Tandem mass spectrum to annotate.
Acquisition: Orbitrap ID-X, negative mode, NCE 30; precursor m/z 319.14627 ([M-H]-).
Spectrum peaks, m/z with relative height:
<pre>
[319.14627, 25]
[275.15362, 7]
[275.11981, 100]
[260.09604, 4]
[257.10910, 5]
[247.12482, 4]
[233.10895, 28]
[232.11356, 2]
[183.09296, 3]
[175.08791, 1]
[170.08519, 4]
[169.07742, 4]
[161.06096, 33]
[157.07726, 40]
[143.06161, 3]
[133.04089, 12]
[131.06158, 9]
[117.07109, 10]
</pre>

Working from [M-H]-: M = 319.14627 + 1.0073 = 320.1535 Da.
Considering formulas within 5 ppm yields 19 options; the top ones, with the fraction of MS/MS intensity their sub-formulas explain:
C17H21FN2O3 -0.2 ppm, 81%
C20H20N2O2 +3.3 ppm, 97%
C10H18F2N8O2 +4.6 ppm, 81%
Final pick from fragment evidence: C20H20N2O2, at +3.3 ppm, RDBE 12.
Explaining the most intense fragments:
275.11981 C18H15N2O-, loss of C2H4O
233.10895 C16H13N2-, loss of C4H6O2
157.07726 C10H9N2-, loss of C10H10O2
133.04089 C7H5N2O-, loss of C13H14O
131.06158 C8H7N2-, loss of C12H12O2
Identity: 3-methyl-11-(4-methylphenyl)-4,5,10,11-tetrahydropyrano[4,3-b][1,5]benzodiazepin-1(3H)-one, C20H20N2O2, structure Cc1ccc(C2Nc3ccccc3NC3=C2C(=O)OC(C)C3)cc1.
